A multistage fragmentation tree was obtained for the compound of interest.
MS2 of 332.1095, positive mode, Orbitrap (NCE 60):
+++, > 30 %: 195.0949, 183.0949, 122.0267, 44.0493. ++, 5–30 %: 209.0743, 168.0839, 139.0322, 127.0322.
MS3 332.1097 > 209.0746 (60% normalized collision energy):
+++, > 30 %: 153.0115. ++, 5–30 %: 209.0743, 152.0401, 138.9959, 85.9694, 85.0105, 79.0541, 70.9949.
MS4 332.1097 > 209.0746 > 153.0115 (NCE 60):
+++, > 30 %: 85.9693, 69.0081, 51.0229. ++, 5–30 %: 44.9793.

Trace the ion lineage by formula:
C13H22N3O3S2+ -(C3H9NO2S)-> C10H13N2OS+ -(C4H8)-> C6H5N2OS+
ADDUCT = [M+H]+
FORMULA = C13H21N3O3S2
SMILES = C1c2sc(NC(=O)CN(C)S(C)(=O)=O)nc2CCC1CC
